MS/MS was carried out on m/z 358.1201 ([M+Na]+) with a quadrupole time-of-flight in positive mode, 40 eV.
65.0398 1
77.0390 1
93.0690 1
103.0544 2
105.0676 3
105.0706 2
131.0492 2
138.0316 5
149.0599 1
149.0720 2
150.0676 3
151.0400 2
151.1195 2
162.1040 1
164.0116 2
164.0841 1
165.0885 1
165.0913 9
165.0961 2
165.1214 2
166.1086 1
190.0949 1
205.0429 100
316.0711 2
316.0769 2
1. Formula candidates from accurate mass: C9H21N9OS2 (-0.5 ppm), C16H21N3O3S (+1.5 ppm), C8H20ClF2N7O3 (+7.3 ppm); 58 CHNOPSFCl formulas within 10 ppm
2. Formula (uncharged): C16H21N3O3S
3. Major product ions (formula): 205.0429 C10H9N2OS+
4. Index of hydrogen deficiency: 8
5. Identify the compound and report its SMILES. Cc1cc(C(=O)NCCC(=O)OC(C)C)c(C)n1-c1nccs1
